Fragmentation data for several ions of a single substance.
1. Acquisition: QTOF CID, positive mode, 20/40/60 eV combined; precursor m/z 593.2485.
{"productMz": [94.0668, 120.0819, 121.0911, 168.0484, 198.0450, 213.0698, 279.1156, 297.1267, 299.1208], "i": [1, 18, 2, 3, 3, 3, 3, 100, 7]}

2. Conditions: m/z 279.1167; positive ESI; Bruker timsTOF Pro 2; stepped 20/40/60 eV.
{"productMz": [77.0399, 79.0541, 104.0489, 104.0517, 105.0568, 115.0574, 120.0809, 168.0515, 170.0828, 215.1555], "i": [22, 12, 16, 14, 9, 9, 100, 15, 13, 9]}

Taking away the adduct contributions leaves 296.1206 from 593.2485 as [2M+H]+; 296.1200 from 279.1167 as [M+H-H2O]+.
formula	C14H20N2O3S
fragments	from the [2M+H]+ precursor, 297.1267 C14H21N2O3S+, 168.0484 C8H10NOS+, 120.0819 C8H10N+
smiles	CN(C)c1cccc(S(=O)(=O)N2CC(O)(C3CC3)C2)c1
